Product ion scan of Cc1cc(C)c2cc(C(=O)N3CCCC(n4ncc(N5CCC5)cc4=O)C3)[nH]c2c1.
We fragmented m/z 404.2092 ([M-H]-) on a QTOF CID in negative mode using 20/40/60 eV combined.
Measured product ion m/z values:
**Tall** 404.209 [C23H26N5O2-], 253.135 [C16H17N2O-], 122.036 [C5H4N3O-]
**Medium** 150.067 [C7H8N3O-], 377.198 [C22H25N4O2-], 144.082 [C10H10N-]
**Short** 296.140
CCS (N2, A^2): 190.6
